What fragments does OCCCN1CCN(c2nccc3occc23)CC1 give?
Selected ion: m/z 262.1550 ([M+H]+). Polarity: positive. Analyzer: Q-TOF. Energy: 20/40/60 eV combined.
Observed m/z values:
Mass,RelativeIntensity
90.0344,4
106.0653,2
118.0290,17
134.0603,2
159.0559,3
161.0714,100
187.0871,10
262.1555,26
CCS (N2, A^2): 159.8
